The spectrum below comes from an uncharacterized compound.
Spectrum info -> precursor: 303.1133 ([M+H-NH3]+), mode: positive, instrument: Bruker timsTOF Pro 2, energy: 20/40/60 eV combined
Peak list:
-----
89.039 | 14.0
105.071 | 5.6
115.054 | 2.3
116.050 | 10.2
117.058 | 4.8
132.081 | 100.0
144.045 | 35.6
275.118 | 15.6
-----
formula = C19H17N3O2
smiles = c1cccc2cc(C(=O)N3CCc4ccccc4C3C(N)=O)[nH]c12
